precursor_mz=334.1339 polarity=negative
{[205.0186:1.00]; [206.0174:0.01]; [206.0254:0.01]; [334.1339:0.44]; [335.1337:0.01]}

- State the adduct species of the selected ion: [M-H]-
- Molecular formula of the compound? C15H21N5O2S
- Structure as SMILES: CCCC1CN(C(=O)NCc2nc(-c3cccs3)n[nH]2)CCO1
- Instrument: Bruker timsTOF Pro 2
- Collision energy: stepped 20/40/60 eV
- CCS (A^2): 196.3
